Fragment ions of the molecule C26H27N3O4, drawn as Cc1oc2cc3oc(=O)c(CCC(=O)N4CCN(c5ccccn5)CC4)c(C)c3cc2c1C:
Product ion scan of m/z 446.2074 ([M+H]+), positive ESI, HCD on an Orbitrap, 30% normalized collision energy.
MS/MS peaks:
TALL, 30-100%:
241.086 [C15H13O3+] 283.097 [C17H15O4+]
MEDIUM, 5-30%:
242.048 243.052
SHORT, 0-5%:
110.048 135.044 255.102 [C16H15O3+]
